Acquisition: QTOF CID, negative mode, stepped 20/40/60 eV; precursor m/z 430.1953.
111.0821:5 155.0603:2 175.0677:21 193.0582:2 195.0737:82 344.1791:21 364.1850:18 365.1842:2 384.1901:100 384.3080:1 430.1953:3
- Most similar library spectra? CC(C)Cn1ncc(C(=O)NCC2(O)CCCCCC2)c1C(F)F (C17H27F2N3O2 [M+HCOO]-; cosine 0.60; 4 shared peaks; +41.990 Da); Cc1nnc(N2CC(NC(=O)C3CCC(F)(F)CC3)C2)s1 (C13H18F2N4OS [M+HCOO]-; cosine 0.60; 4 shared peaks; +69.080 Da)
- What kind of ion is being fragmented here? [M+HCOO]-
- Monoisotopic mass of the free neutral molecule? 385.1977
- Possible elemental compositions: C16H33ClFN3O2S (+1.3 ppm), C19H26F3N3O2 (-1.6 ppm), C14H32FN5O2S2 (-2.7 ppm), C14H24FN9O3 (-3.9 ppm), C16H30ClF2N3O3 (+7.1 ppm); 57 CHNOPSFCl formulas within 10 ppm
- What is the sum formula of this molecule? C19H26F3N3O2
- What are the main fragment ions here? 384.1901 C19H25F3N3O2-; 195.0737 C10H9F2N2-; 175.0677 C10H8FN2-; 111.0821 C7H11O-
- Molecular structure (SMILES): Cc1nc2c(c(C(F)(F)F)n1)CC(C(=O)NCC1(CO)CCCCC1)CC2
